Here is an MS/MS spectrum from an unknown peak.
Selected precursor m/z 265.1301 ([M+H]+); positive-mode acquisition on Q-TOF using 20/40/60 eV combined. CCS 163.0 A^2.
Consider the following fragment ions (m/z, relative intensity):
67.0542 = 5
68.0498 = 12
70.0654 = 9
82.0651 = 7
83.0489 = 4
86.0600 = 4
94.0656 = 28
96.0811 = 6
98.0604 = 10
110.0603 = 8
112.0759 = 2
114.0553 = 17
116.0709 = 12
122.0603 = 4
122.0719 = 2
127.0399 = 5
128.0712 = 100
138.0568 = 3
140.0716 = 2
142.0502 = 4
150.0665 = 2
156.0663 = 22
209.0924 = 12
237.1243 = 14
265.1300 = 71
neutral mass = 264.1222
precursor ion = C12H17N4O3+
formula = C12H16N4O3
smiles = C1(c2cn(CC(=O)N3CCC(C(=O)O)C3)nn2)CC1
